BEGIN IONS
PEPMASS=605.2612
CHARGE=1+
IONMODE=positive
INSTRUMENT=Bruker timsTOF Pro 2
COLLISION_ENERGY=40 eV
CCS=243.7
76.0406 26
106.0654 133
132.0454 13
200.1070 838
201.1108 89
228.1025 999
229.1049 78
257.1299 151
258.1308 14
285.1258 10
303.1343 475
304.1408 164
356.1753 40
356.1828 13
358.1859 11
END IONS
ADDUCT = [2M+H]+
FORMULA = C16H18N2O4
GROUPS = carboxylic acid, amide, benzene ring
SMILES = O=C(O)CNC(=O)Cc1ccc(NC(=O)C2CC=CC2)cc1
